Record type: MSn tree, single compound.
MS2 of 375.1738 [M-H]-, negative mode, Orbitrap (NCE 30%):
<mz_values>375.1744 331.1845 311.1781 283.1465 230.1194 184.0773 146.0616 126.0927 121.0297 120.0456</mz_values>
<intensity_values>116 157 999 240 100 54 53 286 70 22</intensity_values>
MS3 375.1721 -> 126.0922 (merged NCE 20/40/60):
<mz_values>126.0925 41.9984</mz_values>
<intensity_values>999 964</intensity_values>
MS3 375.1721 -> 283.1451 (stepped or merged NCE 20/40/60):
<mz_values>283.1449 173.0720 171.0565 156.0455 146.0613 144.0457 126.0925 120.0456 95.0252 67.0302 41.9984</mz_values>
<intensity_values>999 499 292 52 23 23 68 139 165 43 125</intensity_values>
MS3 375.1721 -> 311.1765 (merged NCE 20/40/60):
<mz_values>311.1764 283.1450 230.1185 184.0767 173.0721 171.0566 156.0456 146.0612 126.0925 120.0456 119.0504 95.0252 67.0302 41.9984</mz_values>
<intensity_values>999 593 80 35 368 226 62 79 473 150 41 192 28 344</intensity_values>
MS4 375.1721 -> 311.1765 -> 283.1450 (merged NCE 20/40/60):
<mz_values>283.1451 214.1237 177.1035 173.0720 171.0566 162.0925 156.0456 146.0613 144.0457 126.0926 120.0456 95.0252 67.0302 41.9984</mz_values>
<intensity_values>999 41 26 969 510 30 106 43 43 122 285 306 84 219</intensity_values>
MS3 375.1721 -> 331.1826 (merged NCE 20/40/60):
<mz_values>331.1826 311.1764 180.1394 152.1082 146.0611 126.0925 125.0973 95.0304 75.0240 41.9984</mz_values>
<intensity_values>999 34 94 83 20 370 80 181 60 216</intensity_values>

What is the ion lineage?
C20H24FN2O4- -(C13H12FNO3)-> C7H12NO-
C20H24FN2O4- -(C3H5FO2)-> C17H19N2O2-
C20H24FN2O4- -(CHFO2)-> C19H23N2O2- -(C2H4)-> C17H19N2O2-
C20H24FN2O4- -(CO2)-> C19H24FN2O2-
FORMULA	C20H25FN2O4
SMILES	O=C(O)c1ccc(C(=O)N2CCC(NC(=O)C3CCCCC3)CC2)c(F)c1
